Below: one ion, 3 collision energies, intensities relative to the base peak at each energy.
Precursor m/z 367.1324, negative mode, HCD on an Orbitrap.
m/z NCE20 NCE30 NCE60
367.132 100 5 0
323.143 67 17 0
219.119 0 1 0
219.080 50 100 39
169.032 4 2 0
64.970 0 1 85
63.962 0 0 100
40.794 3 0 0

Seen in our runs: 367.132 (C17H23N2O5S-) tops the low-energy scan, 63.962 (O2S-) tops the high-energy scan.
ADDUCT	[M-H]-
FRAGMENTS	323.143 C16H23N2O3S-, 219.080 C8H15N2O3S-, 64.970 HO2S-, 63.962 O2S-
FORMULA	C17H24N2O5S
SMILES	Cc1cc(S(=O)(=O)N2CCC3OCCN(C)C3C2)cc(C(=O)O)c1C
